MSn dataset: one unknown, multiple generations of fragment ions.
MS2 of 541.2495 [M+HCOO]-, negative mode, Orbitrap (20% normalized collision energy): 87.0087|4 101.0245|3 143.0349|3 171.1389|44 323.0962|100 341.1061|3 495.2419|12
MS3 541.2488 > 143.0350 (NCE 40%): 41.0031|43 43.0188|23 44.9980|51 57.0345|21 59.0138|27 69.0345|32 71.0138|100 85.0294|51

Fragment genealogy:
C23H41O14- -(C17H34O10)-> C6H7O4-
- Predicted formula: C22H40O12
- Translate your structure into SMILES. OC1C(OC2OC(COC(=O)CCCCCCC(C)C)C(O)C(O)C2O)OC(CO)C(O)C1O
